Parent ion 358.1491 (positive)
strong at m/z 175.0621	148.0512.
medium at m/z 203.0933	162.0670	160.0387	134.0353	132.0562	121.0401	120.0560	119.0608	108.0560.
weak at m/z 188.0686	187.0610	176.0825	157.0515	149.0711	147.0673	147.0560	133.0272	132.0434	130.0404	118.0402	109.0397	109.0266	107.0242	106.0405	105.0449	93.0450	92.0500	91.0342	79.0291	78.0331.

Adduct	[M+H]+
Formula	C15H18F3N5O2
Fragments	149.0711 C8H9N2O+; 134.0353 C6H4N3O+; 121.0401 C6H5N2O+; 120.0560 C6H6N3+; 108.0560 C5H6N3+; 93.0450 C5H5N2+; 91.0342 C4H5F2+
Smiles	CCn1cc(C(=O)N2CCC(O)(C(F)(F)F)C2)c(-c2cnn(C)c2)n1
Name	1-{1-ethyl-1'-methyl-1H,1'H-[3,4'-bipyrazole]-4-carbonyl}-3-(trifluoromethyl)pyrrolidin-3-ol
Instrument	Bruker timsTOF Pro 2
Collision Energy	60 eV
Ccs	185.9
